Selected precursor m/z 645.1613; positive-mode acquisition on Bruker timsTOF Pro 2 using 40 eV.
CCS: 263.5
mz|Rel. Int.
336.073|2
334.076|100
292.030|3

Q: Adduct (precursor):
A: [2M+Na]+
Q: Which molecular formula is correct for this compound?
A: C14H18ClN3OS
